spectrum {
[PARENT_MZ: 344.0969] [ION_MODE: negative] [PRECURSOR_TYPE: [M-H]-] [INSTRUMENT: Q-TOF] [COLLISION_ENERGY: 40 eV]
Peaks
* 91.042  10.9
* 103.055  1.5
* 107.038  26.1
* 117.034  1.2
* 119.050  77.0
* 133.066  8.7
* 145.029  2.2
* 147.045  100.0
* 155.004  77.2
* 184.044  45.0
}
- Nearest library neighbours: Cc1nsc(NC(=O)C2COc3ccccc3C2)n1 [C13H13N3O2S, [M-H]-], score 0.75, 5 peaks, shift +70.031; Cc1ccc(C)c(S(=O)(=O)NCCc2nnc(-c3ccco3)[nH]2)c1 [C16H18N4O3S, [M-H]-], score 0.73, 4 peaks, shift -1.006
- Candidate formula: C18H19NO4S
- Top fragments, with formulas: 155.004 C6H5NO2S-, 147.045 C9H7O2-, 119.050 C8H7O-
- Best-matching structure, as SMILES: CCS(=O)(=O)c1ccc(NC(=O)C2COc3ccccc3C2)cc1
